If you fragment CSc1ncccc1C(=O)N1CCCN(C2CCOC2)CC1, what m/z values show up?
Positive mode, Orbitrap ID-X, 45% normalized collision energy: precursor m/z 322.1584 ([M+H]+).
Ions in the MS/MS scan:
intense (> 30 %): m/z 152.0164
moderate (5–30 %): m/z 124.0215,209.0745
faint (≤ 5 %): m/z 96.0443,151.0324
